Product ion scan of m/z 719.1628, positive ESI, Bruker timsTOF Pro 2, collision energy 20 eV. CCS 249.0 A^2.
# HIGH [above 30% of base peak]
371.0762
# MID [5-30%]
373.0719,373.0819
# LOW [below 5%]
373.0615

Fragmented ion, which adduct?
[2M+Na]+
Mass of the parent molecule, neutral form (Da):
348.0877
Molecular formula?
C17H17ClN2O4
